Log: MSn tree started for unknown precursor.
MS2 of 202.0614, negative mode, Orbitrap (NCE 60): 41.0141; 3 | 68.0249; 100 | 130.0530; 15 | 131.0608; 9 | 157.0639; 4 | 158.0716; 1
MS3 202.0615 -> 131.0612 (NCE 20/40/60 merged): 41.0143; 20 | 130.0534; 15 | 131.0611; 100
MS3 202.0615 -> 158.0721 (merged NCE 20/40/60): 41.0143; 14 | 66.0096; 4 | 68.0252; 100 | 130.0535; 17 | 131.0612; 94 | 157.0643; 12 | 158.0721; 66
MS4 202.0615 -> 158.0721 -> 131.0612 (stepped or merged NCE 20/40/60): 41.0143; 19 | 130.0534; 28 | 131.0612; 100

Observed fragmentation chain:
C10H8N3O2- -(CO2)-> C9H8N3- -(CHN)-> C8H7N2-
1. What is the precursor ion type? [M-H]-
2. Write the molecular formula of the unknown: C10H9N3O2
3. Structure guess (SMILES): c1c(-n2cncn2)ccc(C(=O)O)c1C
